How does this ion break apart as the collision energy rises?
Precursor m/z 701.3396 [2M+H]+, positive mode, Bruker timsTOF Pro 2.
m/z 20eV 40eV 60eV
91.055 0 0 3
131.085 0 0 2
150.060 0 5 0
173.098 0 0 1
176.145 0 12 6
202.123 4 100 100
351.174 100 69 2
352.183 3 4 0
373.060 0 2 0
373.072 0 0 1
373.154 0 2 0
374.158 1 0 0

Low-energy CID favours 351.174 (C18H27N2O3S+), whereas high-energy CID favours 202.123 (C13H16NO+).
Fragmentation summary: 351.174 C18H27N2O3S+; 202.123 C13H16NO+; 176.145 C12H18N+. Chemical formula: C18H26N2O3S. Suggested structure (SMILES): O=C(NC1CCCS(=O)(=O)C1)N1CCCCC1Cc1ccccc1.
